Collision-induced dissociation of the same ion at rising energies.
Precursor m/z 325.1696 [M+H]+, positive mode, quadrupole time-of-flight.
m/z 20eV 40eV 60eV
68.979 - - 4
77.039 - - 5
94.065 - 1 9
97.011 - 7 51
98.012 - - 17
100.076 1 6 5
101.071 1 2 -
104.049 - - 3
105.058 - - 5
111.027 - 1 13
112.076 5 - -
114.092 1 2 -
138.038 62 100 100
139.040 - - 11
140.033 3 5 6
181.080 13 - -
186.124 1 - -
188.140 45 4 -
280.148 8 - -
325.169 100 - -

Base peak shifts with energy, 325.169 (C15H25N4O2S+) first, then 138.038 (C7H8NS+) at the top of the ramp.
- Note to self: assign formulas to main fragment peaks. 188.140 C8H18N3O2+; 181.080 C9H13N2S+; 138.038 C7H8NS+
- Chemical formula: C15H24N4O2S
- SMILES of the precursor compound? C1CCc2nc(CN(CC(N)=O)CC3CN(C)CCO3)sc21
- Library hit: 2-[({4H,5H,6H-cyclopenta[d][1,3]thiazol-2-yl}methyl)[(4-methylmorpholin-2-yl)methyl]amino]acetamide
